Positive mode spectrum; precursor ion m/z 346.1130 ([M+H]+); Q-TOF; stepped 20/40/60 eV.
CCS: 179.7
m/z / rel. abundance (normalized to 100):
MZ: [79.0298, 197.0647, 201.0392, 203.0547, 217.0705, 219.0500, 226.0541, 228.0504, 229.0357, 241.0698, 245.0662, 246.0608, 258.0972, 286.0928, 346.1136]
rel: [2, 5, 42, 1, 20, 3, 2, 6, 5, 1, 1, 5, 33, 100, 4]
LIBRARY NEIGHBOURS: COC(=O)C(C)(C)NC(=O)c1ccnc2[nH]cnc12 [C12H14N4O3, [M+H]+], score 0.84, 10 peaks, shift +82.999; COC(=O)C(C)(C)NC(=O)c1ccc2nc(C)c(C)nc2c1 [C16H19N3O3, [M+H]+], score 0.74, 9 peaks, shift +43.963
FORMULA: C13H14F3N5O3
SMILES: COC(=O)C(C)(C)NC(=O)c1cc(C)nc2nc(C(F)(F)F)nn12
